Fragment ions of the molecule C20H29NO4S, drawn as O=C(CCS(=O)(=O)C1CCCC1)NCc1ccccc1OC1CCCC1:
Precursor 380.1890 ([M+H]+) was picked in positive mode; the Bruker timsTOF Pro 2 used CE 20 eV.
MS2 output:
strong (>30%): 206.085 [C8H16NO3S+] 107.050 [C7H7O+] 175.113 [C12H15O+] 312.127 [C15H22NO4S+]
medium (5-30%): 189.059 [C8H13O3S+] 218.086 [C9H16NO3S+] 120.996 [C3H5O3S+]
weak (<5%): 380.190 [C20H30NO4S+]
